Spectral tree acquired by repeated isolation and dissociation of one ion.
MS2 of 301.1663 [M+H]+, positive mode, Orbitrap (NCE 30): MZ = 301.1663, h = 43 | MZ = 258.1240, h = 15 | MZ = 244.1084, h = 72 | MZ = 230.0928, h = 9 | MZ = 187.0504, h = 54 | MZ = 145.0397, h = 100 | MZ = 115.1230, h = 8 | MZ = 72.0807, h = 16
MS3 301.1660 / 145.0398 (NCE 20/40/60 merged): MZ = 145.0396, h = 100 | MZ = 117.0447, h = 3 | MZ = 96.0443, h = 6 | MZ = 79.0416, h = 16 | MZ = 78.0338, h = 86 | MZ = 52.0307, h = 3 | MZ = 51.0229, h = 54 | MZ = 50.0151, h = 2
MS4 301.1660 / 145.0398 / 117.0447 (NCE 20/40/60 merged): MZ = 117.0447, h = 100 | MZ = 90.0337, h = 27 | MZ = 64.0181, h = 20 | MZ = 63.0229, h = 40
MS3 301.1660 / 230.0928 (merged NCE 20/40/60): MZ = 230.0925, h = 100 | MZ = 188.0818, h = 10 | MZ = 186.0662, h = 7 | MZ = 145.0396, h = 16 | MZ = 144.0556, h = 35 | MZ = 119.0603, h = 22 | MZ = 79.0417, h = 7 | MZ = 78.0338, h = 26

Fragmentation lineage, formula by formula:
C16H21N4O2+, minus C8H16N2O gives C8H5N2O+, minus CO gives C7H5N2+
C16H21N4O2+, minus C4H9N gives C12H12N3O2+
Formula: C16H20N4O2
Smiles: c1ccc(-c2noc(C)c2C(=O)N2CCCN(C)CC2)cn1
